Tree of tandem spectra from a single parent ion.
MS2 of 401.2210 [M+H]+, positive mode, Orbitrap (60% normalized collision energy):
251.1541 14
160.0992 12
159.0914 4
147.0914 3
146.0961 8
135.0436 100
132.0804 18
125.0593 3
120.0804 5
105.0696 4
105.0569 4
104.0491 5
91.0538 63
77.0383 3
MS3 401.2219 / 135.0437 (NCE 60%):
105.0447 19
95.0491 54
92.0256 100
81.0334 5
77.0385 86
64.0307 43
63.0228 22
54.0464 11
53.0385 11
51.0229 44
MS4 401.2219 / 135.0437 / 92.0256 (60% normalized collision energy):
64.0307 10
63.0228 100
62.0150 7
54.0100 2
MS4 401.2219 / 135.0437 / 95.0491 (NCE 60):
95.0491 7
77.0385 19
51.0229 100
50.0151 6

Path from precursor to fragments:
C26H29N2O2+, minus C18H22N2 gives C8H7O2+, minus C2H3O gives C6H4O+
C26H29N2O2+, minus C18H22N2 gives C8H7O2+, minus C2O gives C6H7O+
What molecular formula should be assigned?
C26H28N2O2
Name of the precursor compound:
1-(4-methoxyphenyl)-3-phenyl-3-(4-phenyl-1-piperazinyl)-1-propanone
Please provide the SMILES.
COc1ccc(C(=O)CC(c2ccccc2)N2CCN(c3ccccc3)CC2)cc1
